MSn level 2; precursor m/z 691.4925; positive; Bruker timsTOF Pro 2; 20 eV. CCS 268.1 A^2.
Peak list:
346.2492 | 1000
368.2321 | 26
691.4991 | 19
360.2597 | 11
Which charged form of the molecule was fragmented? [2M+H]+
State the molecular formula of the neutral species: C20H31N3O2
Note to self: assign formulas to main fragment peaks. 346.2492 C20H32N3O2+
Unsaturation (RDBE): 7
